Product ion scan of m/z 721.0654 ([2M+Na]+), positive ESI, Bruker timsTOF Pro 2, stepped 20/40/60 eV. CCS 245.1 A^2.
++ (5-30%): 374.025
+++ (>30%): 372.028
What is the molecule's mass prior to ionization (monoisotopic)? 349.0366. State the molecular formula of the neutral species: C12H13F2N3O3S2.
